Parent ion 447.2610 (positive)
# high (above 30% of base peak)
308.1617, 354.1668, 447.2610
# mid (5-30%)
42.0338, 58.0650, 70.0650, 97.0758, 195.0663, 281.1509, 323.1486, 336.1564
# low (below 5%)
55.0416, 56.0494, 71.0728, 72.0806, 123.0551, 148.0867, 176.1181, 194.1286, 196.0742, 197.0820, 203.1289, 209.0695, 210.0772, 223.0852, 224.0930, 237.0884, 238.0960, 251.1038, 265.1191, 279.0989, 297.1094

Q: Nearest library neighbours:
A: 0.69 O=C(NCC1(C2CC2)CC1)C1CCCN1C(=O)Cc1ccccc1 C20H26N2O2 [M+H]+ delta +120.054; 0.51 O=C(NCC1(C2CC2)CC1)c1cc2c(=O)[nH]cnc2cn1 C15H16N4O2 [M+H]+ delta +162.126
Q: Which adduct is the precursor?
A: [M+H]+
Q: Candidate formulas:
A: C22H40FN2O2PS (+1.1 ppm), C15H36ClFN8O4 (+1.2 ppm), C24H30N8O (-1.2 ppm), C20H41ClF2N2O2S (-1.8 ppm), C18H34F4N4O4 (+4.7 ppm); 53 CHNOPSFCl formulas within 5 ppm
Q: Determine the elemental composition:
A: C24H30N8O
Q: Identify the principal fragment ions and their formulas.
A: 336.1564 C17H18N7O+, 308.1617 C16H18N7+, 70.0650 C4H8N+
Q: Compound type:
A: Diazinanes / Piperazines
Q: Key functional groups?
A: lactam, tertiary amine, pyridine, piperazine, pyrimidine
Q: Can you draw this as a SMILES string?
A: CN1CCN(c2ccc(Nc3ncc4cc5n(c4n3)C3(CCCCC3)CNC5=O)nc2)CC1
Q: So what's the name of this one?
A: Trilaciclib
Q: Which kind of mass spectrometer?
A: Orbitrap ID-X, MSn scans merged into one pseudo-MS2
Q: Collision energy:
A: NCE 20/40/60 merged
